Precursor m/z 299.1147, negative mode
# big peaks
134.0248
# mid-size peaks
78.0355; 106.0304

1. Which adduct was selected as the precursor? [M-H]-
2. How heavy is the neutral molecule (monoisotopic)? 300.1222
3. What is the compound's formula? C15H16N4O3
4. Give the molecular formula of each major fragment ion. 134.0248 C7H4NO2-, 106.0304 C6H4NO-, 78.0355 C5H4N-
5. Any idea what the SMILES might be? Cc1nnc(COc2ccc(NC(=O)C(C)(C)C#N)cc2)o1
6. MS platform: Bruker timsTOF Pro 2
7. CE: 40 eV
8. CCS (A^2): 178.3
